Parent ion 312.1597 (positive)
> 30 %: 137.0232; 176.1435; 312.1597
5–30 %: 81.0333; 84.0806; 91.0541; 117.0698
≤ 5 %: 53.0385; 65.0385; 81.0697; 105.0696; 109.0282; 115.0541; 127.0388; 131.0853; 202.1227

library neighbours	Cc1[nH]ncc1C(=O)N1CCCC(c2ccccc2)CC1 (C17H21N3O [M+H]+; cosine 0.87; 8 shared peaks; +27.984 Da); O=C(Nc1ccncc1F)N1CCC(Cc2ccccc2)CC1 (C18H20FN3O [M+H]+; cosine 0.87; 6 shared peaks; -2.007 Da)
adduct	[M+H]+
neutral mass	311.1521
candidate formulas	C19H21NO3 (+0.9 ppm), C12H27ClN3O2P (-1.7 ppm), C11H25N3O5S (+3.0 ppm), C13H22N5O2P (+4.2 ppm), C9H22FN7O2S (-5.0 ppm); 14 CHNOPSFCl formulas within 5 ppm
formula	C19H21NO3
precursor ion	C19H22NO3+
fragments	176.1435 C12H18N+; 137.0232 C7H5O3+; 117.0698 C9H9+; 91.0541 C7H7+; 84.0806 C5H10N+
smiles	O=C(c1ccc(O)cc1O)N1CCCCC1Cc1ccccc1
instrument	Orbitrap ID-X, MSn scans merged into one pseudo-MS2
collision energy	NCE 15/20/40/60 merged
